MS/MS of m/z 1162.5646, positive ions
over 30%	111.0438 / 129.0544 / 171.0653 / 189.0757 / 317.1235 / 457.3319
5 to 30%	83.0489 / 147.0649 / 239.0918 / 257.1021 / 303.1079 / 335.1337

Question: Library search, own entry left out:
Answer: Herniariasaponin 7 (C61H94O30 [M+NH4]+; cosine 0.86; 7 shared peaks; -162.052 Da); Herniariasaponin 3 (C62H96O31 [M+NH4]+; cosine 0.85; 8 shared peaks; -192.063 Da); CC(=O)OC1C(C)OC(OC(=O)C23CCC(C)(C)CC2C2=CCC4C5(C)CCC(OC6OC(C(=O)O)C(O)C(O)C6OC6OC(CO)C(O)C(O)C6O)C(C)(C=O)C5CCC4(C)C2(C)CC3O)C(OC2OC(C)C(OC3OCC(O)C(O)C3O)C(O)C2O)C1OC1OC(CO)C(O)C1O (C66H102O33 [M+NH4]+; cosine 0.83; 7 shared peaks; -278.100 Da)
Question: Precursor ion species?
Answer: [M+NH4]+
Question: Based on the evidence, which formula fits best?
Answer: C55H84O25
Question: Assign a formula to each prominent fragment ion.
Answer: 335.1337 C14H23O9+; 317.1235 C14H21O8+; 189.0757 C8H13O5+; 129.0544 C6H9O3+; 111.0438 C6H7O2+
Question: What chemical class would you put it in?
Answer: Terpene glycosides
Question: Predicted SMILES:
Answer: CC(=O)OC1C(C)OC(OC(=O)C23CCC(C)(C)CC2C2=CCC4C5(C)CC(O)C(OC6OC(C(=O)O)C(O)C(O)C6O)C(C)(C(=O)O)C5CCC4(C)C2(C)CC3)C(OC2OC(C)C(O)C(O)C2O)C1OC1OCC(O)(CO)C1O
Question: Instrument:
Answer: Orbitrap ID-X
Question: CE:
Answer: NCE 20%
